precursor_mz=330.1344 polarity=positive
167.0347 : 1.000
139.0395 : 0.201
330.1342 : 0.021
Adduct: [M+H]+
Formula: C18H19NO5
Fragments: 167.0347 C8H7O4+; 139.0395 C7H7O3+
Smiles: COC1(c2ccccc2)CN(C(=O)COc2c(C)occc2=O)C1
Instrument: Bruker timsTOF Pro 2
Collision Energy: 20 eV
Ccs: 178.3
